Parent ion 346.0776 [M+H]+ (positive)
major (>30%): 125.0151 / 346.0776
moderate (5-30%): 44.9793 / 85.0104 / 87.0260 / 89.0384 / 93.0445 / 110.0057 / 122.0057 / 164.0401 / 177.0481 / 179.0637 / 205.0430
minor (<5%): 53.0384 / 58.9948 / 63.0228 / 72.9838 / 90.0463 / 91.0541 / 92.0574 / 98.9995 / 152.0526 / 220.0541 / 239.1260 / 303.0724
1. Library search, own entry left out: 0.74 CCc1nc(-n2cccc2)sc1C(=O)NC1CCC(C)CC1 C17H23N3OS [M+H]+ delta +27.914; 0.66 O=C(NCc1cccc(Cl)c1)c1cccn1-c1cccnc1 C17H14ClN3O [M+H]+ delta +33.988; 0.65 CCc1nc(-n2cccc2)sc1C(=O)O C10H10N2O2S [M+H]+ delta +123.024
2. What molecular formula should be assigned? C17H16ClN3OS
3. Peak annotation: 205.0430 C10H9N2OS+; 179.0637 C9H11N2S+; 177.0481 C9H9N2S+; 164.0401 C8H8N2S+; 125.0151 C7H6Cl+; 122.0057 C6H4NS+; 110.0057 C5H4NS+; 89.0384 C7H5+
4. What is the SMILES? CCc1nc(-n2cccc2)sc1C(=O)NCc1ccccc1Cl
5. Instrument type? Orbitrap ID-X, MSn scans merged into one pseudo-MS2
6. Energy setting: merged NCE 20/30/40/45/60
